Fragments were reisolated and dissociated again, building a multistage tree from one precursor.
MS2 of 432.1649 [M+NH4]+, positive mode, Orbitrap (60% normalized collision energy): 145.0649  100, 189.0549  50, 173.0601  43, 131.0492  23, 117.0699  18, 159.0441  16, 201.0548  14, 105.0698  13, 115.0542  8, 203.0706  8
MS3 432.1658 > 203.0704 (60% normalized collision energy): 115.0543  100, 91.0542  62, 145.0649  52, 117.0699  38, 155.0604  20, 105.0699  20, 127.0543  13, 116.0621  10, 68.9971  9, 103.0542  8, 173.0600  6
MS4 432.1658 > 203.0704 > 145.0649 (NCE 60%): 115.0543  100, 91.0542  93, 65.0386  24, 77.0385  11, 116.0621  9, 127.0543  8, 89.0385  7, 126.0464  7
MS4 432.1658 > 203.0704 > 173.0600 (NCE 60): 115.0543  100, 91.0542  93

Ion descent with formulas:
C22H26NO8+ -(C10H15NO5)-> C12H11O3+ -(C2H2O2)-> C10H9O+
C22H26NO8+ -(C10H15NO5)-> C12H11O3+ -(CH2O)-> C11H9O2+
FORMULA	C22H22O8
NP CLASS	Shikimates and Phenylpropanoids > Lignans
SMILES	COc1cc(C2c3cc4c(c(O)c3CC3COC(=O)C32)OCO4)cc(OC)c1OC
NAME	beta-Peltatin
REPORTED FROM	Podophyllum peltatum, Sinopodophyllum hexandrum, Linum flavum, Linum capitatum and 28 more
